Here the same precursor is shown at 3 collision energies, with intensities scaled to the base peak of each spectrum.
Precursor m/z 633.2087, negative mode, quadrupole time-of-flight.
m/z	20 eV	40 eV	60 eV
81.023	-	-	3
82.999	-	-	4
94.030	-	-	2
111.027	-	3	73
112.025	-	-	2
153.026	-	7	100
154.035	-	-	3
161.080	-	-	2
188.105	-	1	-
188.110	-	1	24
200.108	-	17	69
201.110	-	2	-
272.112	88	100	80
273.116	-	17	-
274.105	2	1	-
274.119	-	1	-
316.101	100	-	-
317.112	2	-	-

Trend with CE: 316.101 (C17H18NO3S-) dominant early, 153.026 (C7H7NOS-) dominant late.
ADDUCT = [2M-H]-
FRAGMENTS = 316.101 C17H18NO3S-, 272.112 C16H18NOS-, 200.108 C13H14NO-, 188.110 C12H14NO-, 153.026 C7H7NOS-, 111.027 C6H7S-
FORMULA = C17H19NO3S
SMILES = Cc1ccc(C(NC(=O)CCc2cccs2)C(=O)O)cc1C
